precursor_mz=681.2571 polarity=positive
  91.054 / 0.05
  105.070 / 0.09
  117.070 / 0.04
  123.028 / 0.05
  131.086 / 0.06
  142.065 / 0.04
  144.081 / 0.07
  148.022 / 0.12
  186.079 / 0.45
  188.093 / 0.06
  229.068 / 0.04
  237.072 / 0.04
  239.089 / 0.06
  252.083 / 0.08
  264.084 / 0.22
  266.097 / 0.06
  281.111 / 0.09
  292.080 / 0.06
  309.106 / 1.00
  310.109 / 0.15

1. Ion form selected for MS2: [2M+H]+
2. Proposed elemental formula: C19H20N2O2S
3. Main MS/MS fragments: 309.106 C18H17N2OS+, 292.080 C18H14NOS+, 281.111 C17H17N2S+, 123.028 C7H7S+, 105.070 C8H9+, 91.054 C7H7+
4. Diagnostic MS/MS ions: 91.054 = benzyl/tropylium
5. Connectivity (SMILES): COCc1ccc(SCc2nnc(Cc3ccccc3C)o2)cc1
6. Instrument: Bruker timsTOF Pro 2
7. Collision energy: 60 eV
8. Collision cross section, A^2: 238.5
